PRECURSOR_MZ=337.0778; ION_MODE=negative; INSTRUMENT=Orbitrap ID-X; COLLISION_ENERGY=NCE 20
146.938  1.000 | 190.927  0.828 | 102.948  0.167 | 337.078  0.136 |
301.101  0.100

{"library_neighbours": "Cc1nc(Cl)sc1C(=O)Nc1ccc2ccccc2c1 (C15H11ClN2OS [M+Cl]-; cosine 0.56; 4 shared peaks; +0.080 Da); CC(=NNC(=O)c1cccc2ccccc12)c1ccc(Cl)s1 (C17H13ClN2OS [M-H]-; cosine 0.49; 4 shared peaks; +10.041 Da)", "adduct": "[M+Cl]-", "neutral_mass": "302.1089", "formula": "C16H18N2O2S", "neutral_losses": "ClH (hydrogen chloride) to 301.101", "smiles": "O=C(Cc1ccccc1)NCCCNC(=O)c1cccs1", "name": "N-{3-[(phenylacetyl)amino]propyl}thiophene-2-carboxamide"}
